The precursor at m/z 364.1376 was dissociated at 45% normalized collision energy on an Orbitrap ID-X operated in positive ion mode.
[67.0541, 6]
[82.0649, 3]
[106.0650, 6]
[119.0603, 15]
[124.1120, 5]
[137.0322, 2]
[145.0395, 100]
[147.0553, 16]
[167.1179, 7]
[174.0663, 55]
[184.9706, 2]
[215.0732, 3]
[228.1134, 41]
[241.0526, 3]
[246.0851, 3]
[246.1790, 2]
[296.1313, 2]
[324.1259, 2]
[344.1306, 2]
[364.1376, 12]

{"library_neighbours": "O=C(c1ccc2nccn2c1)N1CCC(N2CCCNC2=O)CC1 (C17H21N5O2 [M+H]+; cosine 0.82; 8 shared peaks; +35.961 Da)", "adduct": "[M+H]+", "neutral_mass": "363.1307", "formula": "C17H16F3N5O", "precursor_ion": "C17H17F3N5O+", "fragments": "228.1134 C13H14N3O+, 174.0663 C9H8N3O+, 147.0553 C8H7N2O+, 145.0395 C8H5N2O+, 119.0603 C7H7N2+", "groups": "amide; pyridine; piperidine; imidazole; pyrazole; trifluoromethyl", "smiles": "O=C(c1cnc2ccccn12)N1CCC(n2ccc(C(F)(F)F)n2)CC1"}
